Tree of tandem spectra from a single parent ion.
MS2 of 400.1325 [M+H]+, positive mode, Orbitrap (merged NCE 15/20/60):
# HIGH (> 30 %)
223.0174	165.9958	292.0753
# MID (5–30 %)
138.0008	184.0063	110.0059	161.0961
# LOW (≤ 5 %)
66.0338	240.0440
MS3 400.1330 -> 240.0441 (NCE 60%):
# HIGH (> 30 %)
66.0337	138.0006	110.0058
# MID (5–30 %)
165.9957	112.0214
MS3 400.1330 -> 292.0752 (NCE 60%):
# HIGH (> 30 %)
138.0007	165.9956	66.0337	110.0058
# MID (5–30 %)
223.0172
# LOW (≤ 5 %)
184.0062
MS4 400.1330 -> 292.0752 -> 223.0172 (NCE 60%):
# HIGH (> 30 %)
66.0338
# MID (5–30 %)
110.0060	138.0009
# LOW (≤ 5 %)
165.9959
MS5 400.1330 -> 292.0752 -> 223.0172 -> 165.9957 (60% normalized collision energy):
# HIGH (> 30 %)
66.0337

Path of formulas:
C20H22N3O4S+ -(C11H12O)-> C9H10N3O3S+
C20H22N3O4S+ -(C7H8O)-> C13H14N3O3S+ -(C4H7N)-> C9H7N2O3S+ -(C2H3NO)-> C7H4NO2S+
Question: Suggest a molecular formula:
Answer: C20H21N3O4S
Question: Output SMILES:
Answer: COc1ccc(C2CCCN2C(=O)c2cc3c(=O)n(C)c(=O)n(C)c3s2)cc1
